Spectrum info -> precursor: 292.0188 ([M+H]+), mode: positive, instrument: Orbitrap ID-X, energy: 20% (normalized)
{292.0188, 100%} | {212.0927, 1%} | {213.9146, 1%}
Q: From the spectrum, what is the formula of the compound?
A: C11H10BrN5
Q: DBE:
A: 9
Q: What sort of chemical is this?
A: Diazanaphthalenes / Benzodiazines
Q: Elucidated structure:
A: Brc1c(NC2=NCCN2)ccc2nccnc12
Q: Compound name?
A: brimonidine
